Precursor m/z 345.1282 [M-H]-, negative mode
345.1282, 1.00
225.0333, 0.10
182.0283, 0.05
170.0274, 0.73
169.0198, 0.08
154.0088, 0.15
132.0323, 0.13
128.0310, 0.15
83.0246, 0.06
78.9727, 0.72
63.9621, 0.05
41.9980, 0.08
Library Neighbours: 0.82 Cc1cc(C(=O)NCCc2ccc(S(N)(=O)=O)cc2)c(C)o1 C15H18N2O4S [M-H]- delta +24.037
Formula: C18H22N2O3S
Precursor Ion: C18H21N2O3S-
Fragments: 225.0333 C9H9N2O3S-; 170.0274 C7H8NO2S-; 154.0088 C7H6O2S-; 78.9727 HNO2S-; 41.9980 CNO-
Rdbe: 9
Groups: amide; sulfonamide; benzene ring
Smiles: CCC(C(=O)NCCc1ccc(S(N)(=O)=O)cc1)c1ccccc1
Instrument: Orbitrap ID-X
Collision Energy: NCE 20/45/60 merged
